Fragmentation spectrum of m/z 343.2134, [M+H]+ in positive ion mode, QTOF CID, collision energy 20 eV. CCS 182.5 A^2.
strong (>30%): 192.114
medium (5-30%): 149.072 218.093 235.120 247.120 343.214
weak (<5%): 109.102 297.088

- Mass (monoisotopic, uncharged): 342.2056
- Which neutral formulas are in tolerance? C19H26N4O2 (+1.6 ppm), C18H30O6 (+5.5 ppm), C12H31N4O5P (+8.5 ppm); 33 CHNOPSFCl formulas within 10 ppm
- Empirical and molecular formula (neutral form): C19H26N4O2
- Anyone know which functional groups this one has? amide, urea, pyridine, piperazine
- Name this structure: N-[2-(cyclohex-1-en-1-yl)ethyl]-4-(pyridine-2-carbonyl)piperazine-1-carboxamide
- SMILES: O=C(NCCC1=CCCCC1)N1CCN(C(=O)c2ccccn2)CC1
